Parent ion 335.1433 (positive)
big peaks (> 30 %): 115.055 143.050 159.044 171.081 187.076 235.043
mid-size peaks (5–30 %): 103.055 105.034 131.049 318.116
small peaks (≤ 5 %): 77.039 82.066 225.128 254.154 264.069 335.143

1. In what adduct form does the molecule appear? [M+H]+
2. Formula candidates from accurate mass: C17H22N2O3S (+2.7 ppm), C11H23N6O2PS (+5.8 ppm), C9H19ClN10O2 (-6.2 ppm), C19H23ClO3 (+7.3 ppm); 62 CHNOPSFCl formulas within 10 ppm
3. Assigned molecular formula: C17H22N2O3S
4. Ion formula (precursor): C17H23N2O3S+
5. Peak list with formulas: 235.043 C12H11O3S+, 171.081 C12H11O+, 143.050 C10H7O+
6. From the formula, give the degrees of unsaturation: 8
7. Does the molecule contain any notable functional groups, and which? primary amine; sulfonamide; benzene ring
8. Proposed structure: CCOc1ccc(S(=O)(=O)NCC(N)C2CC2)c2ccccc12
9. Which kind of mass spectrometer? Bruker timsTOF Pro 2
10. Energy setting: 20/40/60 eV combined
11. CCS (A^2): 185.8
